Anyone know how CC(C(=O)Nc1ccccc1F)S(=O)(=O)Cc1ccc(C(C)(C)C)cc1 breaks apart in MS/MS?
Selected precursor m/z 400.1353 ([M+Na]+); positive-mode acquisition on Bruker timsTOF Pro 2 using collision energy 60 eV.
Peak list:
ms2 <- data.frame(mz = c(147.1170, 132.0938, 131.0853, 119.0861, 117.0703, 105.0699, 104.0632, 91.0544),
  rel_int = c(54.5, 100.0, 8.8, 47.0, 81.3, 43.4, 6.3, 17.6),
  ann = c("C11H15+", "C10H12+", "C10H11+", "C9H11+", "C9H9+", NA, NA, "C7H7+"))
CCS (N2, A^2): 195.6
